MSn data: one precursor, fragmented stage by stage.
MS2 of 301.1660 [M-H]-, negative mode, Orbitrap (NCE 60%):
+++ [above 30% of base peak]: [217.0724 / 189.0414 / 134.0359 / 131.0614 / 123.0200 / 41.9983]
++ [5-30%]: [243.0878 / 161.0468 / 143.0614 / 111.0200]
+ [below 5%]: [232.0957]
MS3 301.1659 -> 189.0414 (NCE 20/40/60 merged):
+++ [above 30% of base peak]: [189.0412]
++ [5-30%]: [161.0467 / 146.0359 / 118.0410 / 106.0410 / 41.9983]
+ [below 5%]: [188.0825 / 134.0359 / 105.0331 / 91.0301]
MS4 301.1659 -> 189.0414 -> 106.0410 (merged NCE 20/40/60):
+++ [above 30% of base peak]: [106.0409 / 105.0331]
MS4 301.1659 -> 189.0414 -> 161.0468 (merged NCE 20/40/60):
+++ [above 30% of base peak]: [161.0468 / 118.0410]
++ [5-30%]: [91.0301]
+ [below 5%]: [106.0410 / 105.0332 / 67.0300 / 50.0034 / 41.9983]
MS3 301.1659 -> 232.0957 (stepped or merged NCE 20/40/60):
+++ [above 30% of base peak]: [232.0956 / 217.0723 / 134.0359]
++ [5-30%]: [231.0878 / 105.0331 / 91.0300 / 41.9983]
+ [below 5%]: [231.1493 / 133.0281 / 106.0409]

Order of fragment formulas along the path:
C16H21N4O2- -(C8H16)-> C8H5N4O2- -(C3HNO2)-> C5H4N3-
C16H21N4O2- -(C8H16)-> C8H5N4O2- -(CO)-> C7H5N4O-
C16H21N4O2- -(C5H9)-> C11H12N4O2-
{"formula": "C16H22N4O2", "smiles": "C(C)(C)C1NC(=O)C(=Cc2nc[nH]c2C(C)(C)C=C)NC1=O", "name": "Aurantiamine", "reported_from": "Penicillium neoechinulatum, Penicillium canescens and others"}
